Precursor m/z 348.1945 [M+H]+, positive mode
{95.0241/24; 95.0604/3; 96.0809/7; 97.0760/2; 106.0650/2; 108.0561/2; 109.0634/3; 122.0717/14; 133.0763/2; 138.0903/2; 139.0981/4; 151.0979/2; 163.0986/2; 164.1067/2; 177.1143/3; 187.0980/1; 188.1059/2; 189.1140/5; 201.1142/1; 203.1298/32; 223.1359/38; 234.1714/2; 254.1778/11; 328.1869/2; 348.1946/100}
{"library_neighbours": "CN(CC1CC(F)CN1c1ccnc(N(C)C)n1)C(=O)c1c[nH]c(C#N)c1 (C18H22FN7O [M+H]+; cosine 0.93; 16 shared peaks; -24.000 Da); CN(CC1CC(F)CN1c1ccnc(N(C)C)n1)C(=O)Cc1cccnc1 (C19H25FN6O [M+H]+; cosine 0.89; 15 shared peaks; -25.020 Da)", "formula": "C16H22FN7O", "smiles": "CN(CC1CC(F)CN1c1ccnc(N(C)C)n1)C(=O)c1cn[nH]c1", "instrument": "Bruker timsTOF Pro 2", "collision_energy": "stepped 20/40/60 eV", "ccs": "184.7"}
